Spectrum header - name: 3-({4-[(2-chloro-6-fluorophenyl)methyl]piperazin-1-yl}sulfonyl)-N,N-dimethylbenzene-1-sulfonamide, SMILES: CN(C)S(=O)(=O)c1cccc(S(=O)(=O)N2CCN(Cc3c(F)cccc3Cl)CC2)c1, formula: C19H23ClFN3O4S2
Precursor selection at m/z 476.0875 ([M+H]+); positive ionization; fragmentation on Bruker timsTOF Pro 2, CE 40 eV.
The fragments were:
strong (>30%): 143.006 186.048
medium (5-30%): 193.114 476.087
weak (<5%): 83.061 227.076
Ion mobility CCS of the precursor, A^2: 203.8
